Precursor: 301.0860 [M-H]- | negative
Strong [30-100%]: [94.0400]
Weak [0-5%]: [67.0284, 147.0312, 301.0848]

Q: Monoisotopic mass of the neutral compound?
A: 302.0934
Q: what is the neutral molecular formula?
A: C15H15ClN4O
Q: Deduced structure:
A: Nc1ncncc1C(=O)NCC1(c2ccc(Cl)cc2)CC1
Q: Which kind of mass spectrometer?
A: Bruker timsTOF Pro 2
Q: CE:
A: 40 eV
Q: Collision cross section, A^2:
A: 180.2
